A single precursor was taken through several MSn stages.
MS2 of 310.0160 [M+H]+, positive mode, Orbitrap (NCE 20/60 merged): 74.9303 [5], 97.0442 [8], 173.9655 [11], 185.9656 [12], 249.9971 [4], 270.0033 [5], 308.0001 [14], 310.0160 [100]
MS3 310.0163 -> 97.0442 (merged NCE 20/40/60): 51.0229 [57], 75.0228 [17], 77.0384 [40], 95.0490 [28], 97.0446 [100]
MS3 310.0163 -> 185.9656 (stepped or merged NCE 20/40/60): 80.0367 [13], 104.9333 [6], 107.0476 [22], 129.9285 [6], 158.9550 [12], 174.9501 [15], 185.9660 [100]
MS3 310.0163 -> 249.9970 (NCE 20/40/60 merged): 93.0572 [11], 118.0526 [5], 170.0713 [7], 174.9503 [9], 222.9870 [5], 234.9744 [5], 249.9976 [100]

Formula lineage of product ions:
C10H12BrF3N3+ -(C4H6BrF2N3)-> C6H6F+
C10H12BrF3N3+ -(C5H7F3)-> C5H5BrN3+
C10H12BrF3N3+ -(F3H3)-> C10H9BrN3+
formula: C10H11BrF3N3
smiles: FC(F)(F)C1CCN(c2ncc(Br)cn2)CC1
name: 5-Bromo-2-(4-trifluoromethylpiperidin-1-yl)pyrimidine
